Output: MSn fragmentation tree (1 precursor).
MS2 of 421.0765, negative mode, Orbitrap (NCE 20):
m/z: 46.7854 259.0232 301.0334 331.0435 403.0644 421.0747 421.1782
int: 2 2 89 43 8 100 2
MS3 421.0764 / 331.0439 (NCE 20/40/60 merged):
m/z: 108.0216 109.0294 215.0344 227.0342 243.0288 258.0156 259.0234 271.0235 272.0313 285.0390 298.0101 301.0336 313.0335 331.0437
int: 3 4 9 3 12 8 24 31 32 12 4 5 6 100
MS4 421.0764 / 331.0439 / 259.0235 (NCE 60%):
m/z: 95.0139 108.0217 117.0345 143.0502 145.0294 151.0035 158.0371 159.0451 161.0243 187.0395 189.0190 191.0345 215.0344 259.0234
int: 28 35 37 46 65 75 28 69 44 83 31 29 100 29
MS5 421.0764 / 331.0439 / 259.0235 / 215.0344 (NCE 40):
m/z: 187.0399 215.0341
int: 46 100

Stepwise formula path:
C19H17O11-, minus C3H6O3 gives C16H11O8-, minus C3H4O2 gives C13H7O6-, minus CO2 gives C12H7O4-
Which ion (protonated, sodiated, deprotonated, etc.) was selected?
[M-H]-
Give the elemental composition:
C19H18O11
Q: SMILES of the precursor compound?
O=c1c2cc(O)c(O)cc2oc2cc(O)c(C3OC(CO)C(O)C(O)C3O)c(O)c12
Proper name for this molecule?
Mangiferin
Documented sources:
Mangifera indica, Salacia reticulata, Hypericum sampsonii, Hypericum perforatum, among others
